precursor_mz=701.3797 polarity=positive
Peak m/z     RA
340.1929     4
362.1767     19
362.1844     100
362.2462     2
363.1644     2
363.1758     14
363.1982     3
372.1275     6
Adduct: [2M+Na]+
Formula: C20H25N3O2
Fragments: 362.1844 C20H25N3NaO2+
Instrument: Bruker timsTOF Pro 2
Collision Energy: 20 eV
